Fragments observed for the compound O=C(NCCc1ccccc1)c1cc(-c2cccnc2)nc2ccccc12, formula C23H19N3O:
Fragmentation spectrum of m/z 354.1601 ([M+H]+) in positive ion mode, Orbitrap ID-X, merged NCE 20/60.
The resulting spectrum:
**+++ (over 30%)** 206.0840 [C14H10N2+], 354.1601 [C23H20N3O+]
**++ (5 to 30%)** 105.0699 [C8H9+], 205.0763 [C14H9N2+], 250.0977 [C15H12N3O+], 262.0976 [C16H12N3O+]
**+ (up to 5%)** 206.0467, 207.0914 [C14H11N2+], 220.0998
